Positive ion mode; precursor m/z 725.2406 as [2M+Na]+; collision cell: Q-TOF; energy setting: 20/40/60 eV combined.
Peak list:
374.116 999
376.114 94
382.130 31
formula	C16H21N3O4S
rdbe	8
